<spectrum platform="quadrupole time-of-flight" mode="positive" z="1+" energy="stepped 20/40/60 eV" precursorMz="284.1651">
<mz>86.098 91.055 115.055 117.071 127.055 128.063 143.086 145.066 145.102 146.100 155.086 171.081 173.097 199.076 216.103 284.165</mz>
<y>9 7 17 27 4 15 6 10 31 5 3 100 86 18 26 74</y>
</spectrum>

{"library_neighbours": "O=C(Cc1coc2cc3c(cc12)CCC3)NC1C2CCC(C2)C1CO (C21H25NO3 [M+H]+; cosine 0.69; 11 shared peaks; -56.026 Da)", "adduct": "[M+H]+", "formula": "C18H21NO2", "precursor_ion": "C18H22NO2+", "diagnostic_ions": "91.055 = benzyl/tropylium", "rdbe": "9", "groups": "amide; benzene ring; furan", "smiles": "O=C(Cc1coc2cc3c(cc12)CCC3)NC1CCCC1", "name": "N-cyclopentyl-2-{5H,6H,7H-indeno[5,6-b]furan-3-yl}acetamide"}
